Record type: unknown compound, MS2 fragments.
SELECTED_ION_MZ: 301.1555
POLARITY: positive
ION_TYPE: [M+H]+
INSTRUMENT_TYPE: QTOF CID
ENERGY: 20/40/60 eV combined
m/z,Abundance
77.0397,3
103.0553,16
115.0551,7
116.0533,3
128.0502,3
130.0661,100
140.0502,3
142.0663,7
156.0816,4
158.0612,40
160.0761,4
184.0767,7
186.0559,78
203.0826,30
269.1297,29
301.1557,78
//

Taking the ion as [M+H]+, the neutral mass is 301.1555 - 1.0073 = 300.1482 Da.
Filtering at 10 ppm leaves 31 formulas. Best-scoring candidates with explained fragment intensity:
C10H20N8OS +0.5 ppm, 81%
C8H22FN6O3P +2.4 ppm, 94%
C17H20N2O3 +2.8 ppm, 99%
C10H17FN8O2 +7.9 ppm, 83%
Most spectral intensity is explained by C17H20N2O3; it sits at +2.8 ppm with RDBE 9.
Explained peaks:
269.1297 C16H17N2O2+, loss of methanol (CH4O)
203.0826 C11H11N2O2+, loss of C6H10O
186.0559 C11H8NO2+, loss of C6H13NO
160.0761 C10H10NO+, loss of C7H11NO2
158.0612 C10H8NO+, loss of C7H13NO2
142.0663 C10H8N+, loss of C7H13NO3
130.0661 C9H8N+, loss of C8H13NO3
The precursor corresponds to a C17H20N2O3 species with structure c12ccccc1c(C(=O)NC1CC(COC)C1)c(C)c(=O)[nH]2.
